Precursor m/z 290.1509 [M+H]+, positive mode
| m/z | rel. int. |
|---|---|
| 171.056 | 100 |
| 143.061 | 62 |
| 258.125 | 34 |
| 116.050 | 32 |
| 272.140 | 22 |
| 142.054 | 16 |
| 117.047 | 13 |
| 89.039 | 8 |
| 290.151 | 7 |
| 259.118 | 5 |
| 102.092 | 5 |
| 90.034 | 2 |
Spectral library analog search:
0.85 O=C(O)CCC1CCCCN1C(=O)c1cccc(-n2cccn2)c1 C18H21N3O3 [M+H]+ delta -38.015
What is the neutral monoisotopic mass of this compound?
289.1426
Candidate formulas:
C13H24NO4P (-2.3 ppm), C15H19N3O3 (+3.4 ppm), C10H19F4N3O2 (+7.9 ppm), C15H22ClF2N (+9.5 ppm); 21 CHNOPSFCl formulas within 10 ppm
Molecular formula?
C15H19N3O3
Deduced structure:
COCC(O)CN(C)C(=O)c1cccc(-n2cccn2)c1
MS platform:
Bruker timsTOF Pro 2
Collision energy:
stepped 20/40/60 eV
Collision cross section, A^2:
162.5
